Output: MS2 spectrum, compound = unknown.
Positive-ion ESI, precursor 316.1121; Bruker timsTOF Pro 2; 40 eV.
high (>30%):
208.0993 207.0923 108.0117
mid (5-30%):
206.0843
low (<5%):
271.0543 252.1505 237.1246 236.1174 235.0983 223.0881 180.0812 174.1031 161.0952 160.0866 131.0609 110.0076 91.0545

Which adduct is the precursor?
[M+H]+
Chemical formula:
C16H17N3O2S
Which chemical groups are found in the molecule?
sulfonamide, benzene ring, imidazole
Identify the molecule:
2-benzyl-N,N-dimethyl-1H-1,3-benzodiazole-1-sulfonamide
What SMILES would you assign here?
CN(C)S(=O)(=O)n1c(Cc2ccccc2)nc2ccccc21
